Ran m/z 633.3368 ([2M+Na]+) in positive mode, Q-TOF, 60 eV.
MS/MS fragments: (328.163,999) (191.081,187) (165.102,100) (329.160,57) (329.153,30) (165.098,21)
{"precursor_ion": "C32H46N6NaO6+", "fragments": "328.163 C16H23N3NaO3+, 191.081 C10H11N2O2+, 165.102 C9H13N2O+", "formula": "C16H23N3O3", "groups": "lactam, methoxy, urea, benzene ring", "smiles": "COc1ccccc1CNC(=O)NCCCN1CCCC1=O"}
